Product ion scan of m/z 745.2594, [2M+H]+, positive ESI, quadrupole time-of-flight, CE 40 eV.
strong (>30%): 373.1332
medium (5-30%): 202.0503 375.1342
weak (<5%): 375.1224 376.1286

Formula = C18H20N4O3S
